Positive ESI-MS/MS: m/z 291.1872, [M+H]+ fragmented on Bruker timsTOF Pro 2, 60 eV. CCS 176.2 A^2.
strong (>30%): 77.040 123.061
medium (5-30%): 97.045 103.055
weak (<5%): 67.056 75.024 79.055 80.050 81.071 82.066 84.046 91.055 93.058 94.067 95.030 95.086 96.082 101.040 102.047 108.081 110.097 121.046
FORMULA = C17H23FN2O
GROUPS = amide; secondary amine; benzene ring; piperidine; aryl fluoride
SMILES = Cc1cc(CNC(=O)C2CC2C2CCNCC2)ccc1F
NAME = (1R,2S)-N-[(4-fluoro-3-methylphenyl)methyl]-2-(piperidin-4-yl)cyclopropane-1-carboxamide
